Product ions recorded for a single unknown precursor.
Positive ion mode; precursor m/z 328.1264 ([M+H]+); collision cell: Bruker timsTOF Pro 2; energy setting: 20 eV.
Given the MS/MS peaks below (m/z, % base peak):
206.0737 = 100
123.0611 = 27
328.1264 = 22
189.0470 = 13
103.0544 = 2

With [M+H]+ as the ion type, we get M = 328.1264 - 1.0073 = 327.1191.
Of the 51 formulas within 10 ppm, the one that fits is C18H15F2N3O (+2.5 ppm, RDBE 12).
My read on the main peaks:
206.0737 C10H9FN3O+, loss of C8H7F
189.0470 C10H6FN2O+, loss of C8H10FN
Product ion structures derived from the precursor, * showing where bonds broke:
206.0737 *NC(=O)c1c[nH]nc1-c1ccccc1F
189.0470 *C(=O)c1c[nH]nc1-c1ccccc1F
Conclusion: 3-(2-fluorophenyl)-N-[(1S)-1-(3-fluorophenyl)ethyl]-1H-pyrazole-4-carboxamide, C18H15F2N3O, CC(NC(=O)c1c[nH]nc1-c1ccccc1F)c1cccc(F)c1.
